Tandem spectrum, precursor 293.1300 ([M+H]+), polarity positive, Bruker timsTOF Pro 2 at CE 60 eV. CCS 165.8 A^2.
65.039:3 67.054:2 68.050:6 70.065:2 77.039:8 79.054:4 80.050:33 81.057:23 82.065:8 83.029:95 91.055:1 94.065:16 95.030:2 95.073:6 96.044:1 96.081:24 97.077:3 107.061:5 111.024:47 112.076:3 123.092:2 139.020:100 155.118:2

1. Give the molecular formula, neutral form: C15H17FN2O3
2. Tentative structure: c1cc(C(=O)NC(C)Cc2c(C)noc2C)c(O)cc1F
